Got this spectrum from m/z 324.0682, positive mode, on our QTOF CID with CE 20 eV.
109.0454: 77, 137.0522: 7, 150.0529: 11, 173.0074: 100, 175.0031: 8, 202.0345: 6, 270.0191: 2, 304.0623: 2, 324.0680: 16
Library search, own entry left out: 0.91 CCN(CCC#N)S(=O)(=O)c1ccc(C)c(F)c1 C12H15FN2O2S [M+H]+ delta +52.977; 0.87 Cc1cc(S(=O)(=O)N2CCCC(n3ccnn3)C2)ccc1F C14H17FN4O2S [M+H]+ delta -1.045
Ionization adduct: [M+H-NH3]+
Which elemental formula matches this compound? C13H16F4N2O2S
Main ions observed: 202.0345 C8H9FNO2S+, 173.0074 C7H6FO2S+, 150.0529 C6H7F3N+
Structure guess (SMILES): Cc1cc(F)cc(S(=O)(=O)N2CC(N)CCC2C(F)(F)F)c1
Known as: 1-(3-fluoro-5-methylbenzenesulfonyl)-6-(trifluoromethyl)piperidin-3-amine
